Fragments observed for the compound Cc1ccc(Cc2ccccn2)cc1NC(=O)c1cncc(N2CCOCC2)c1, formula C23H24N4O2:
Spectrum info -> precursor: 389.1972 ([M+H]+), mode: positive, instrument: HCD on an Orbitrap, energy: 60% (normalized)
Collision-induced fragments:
80.0492:18[C5H6N+] 94.0648:33[C6H8N+] 106.0648:17[C7H8N+] 107.0601:14[C6H7N2+] 108.0805:26[C7H10N+] 110.0597:45 133.0757:22[C8H9N2+] 135.0914:27[C8H11N2+] 163.0864:100[C9H11N2O+] 165.1020:16[C9H13N2O+] 167.0728:89[C12H9N+] 181.0965:47 182.0963:39[C13H12N+] 191.0813:42[C10H11N2O2+] 199.1228:26[C13H15N2+] 225.1023:19[C14H13N2O+]
